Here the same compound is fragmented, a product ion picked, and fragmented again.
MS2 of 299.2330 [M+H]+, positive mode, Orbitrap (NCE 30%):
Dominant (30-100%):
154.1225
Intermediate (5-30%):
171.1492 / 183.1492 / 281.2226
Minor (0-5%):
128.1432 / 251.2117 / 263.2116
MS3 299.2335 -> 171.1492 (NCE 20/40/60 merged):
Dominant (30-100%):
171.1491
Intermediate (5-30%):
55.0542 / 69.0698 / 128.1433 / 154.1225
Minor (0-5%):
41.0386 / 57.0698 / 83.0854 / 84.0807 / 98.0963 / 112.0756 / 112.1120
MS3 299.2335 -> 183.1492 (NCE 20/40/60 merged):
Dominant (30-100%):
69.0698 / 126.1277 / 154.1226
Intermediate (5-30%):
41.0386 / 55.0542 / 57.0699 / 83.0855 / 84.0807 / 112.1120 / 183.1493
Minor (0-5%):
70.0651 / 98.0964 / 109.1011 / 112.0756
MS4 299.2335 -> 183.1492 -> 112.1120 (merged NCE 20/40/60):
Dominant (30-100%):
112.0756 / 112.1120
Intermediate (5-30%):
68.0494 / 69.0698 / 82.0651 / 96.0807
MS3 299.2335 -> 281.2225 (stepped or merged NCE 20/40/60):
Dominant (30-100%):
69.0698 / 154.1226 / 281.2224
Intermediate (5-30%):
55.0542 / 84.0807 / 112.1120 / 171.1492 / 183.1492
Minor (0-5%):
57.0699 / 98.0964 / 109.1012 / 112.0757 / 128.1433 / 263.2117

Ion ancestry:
C16H31N2O3+ -(C7H12O2)-> C9H19N2O+
C16H31N2O3+ -(C6H12O2)-> C10H19N2O+ -(C3H5NO)-> C7H14N+
C16H31N2O3+ -(H2O)-> C16H29N2O2+
Q: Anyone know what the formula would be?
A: C16H30N2O3
Q: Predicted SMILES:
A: CC1(C)CCCN(C(=O)NCCC2(O)CCOCC2)CC1
